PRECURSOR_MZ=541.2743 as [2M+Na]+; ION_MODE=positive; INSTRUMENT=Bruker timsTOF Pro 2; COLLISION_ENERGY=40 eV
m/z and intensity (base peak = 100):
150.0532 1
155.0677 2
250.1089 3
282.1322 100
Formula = C12H21NO5
Smiles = C(C)(C)(CC(=O)N1CCOCC1CC(=O)O)OC
